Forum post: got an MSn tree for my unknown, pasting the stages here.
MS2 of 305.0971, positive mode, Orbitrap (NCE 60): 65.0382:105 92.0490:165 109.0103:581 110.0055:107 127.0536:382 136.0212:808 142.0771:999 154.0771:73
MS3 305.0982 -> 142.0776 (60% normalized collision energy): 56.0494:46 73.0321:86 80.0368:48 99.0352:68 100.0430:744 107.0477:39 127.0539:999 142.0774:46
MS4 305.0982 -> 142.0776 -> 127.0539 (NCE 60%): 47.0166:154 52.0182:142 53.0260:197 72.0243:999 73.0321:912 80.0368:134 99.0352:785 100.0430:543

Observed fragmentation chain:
C13H14FN6S+ -(C7H5N3S)-> C6H9FN3+ -(CH3)-> C5H6FN3+
{"adduct": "[M+H]+", "formula": "C13H13FN6S", "smiles": "CCc1ncnc(NCc2cn(-c3cccs3)nn2)c1F"}
